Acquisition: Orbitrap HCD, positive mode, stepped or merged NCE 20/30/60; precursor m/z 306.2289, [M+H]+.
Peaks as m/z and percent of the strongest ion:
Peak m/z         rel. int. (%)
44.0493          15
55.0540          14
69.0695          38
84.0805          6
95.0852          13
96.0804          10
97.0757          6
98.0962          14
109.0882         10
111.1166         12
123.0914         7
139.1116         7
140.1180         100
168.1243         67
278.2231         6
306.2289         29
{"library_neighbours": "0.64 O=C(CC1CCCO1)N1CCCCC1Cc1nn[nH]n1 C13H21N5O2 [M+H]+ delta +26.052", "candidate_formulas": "C16H27N5O (+0.2 ppm), C16H35NS2 (+1.7 ppm), C13H28FN5O2 (-3.5 ppm), C15H31NO5 (+4.6 ppm)", "formula": "C16H27N5O", "fragments": "168.1243 C7H14N5+, 98.0962 C6H12N+, 69.0695 C5H9+, 55.0540 C4H7+, 44.0493 C2H6N+", "diagnostic_ions": "84.0805 = tetrahydropyridinium (piperidine type)", "smiles": "CC1CCCCC1CC(=O)N1CCCC(Cc2nn[nH]n2)C1"}
